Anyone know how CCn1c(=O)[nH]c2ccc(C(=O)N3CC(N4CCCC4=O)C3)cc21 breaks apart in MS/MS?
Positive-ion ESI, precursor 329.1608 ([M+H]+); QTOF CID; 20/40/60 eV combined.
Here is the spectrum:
124.076,28; 133.040,15; 142.087,90; 146.048,15; 161.036,11; 161.072,44; 189.066,100; 329.160,56
Collision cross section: 181.6
